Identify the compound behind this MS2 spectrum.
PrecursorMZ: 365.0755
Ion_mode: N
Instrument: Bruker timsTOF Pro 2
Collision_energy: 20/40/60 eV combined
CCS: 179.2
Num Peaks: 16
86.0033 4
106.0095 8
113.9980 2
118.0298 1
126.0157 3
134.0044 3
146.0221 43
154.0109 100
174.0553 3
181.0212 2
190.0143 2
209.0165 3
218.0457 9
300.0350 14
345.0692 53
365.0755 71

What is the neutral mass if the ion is [M-H]-? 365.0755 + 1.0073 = 366.0828 Da.
Elemental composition C17H13F3N2O4 (+0.1 ppm, RDBE 11), picked from 154 formulas within 10 ppm.
Assigned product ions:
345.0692 C17H11F2N2O4-, loss of hydrogen fluoride (FH)
300.0350 C15H6F2N2O3-, loss of C2H6FO
218.0457 C11H8NO4-, loss of C6H4F3N
174.0553 C10H8NO2-, loss of C7H4F3NO2
154.0109 C7H2F2NO-, loss of C10H10FNO3
146.0221 C6H3F3N-, loss of C11H9NO4
134.0044 C7HFNO-, loss of C10H11F2NO3
106.0095 C6HFN-, loss of C11H11F2NO4
86.0033 C6N-, loss of C11H12F3NO4
Fragment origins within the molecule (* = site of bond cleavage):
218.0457 *C(=O)CNC(=O)c1cccc2c1OCCO2
146.0221 *Nc1ccc(F)c(F)c1F
In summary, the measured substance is N(C(=O)CNC(=O)c1cccc2c1OCCO2)c1ccc(F)c(F)c1F, of composition C17H13F3N2O4.
